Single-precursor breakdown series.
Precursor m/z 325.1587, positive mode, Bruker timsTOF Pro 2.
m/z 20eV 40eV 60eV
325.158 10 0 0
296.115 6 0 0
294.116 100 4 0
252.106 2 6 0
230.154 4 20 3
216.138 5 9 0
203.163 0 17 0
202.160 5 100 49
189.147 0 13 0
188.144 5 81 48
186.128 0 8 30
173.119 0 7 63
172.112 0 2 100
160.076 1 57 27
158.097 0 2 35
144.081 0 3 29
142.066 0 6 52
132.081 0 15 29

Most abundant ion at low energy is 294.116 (C15H20NO3S+); at high energy it is 172.112 (C12H14N+).
- How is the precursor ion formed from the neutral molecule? [M+H]+
- Fragment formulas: 294.116 C15H20NO3S+; 230.154 C15H20NO+; 202.160 C14H20N+; 188.144 C13H18N+; 186.128 C13H16N+; 172.112 C12H14N+; 160.076 C10H10NO+; 158.097 C11H12N+
- Based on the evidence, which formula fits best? C16H24N2O3S
- Predicted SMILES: C1c2cc(C(C)(C)C)ccc2CCN1C(=O)CS(=O)(=O)NC
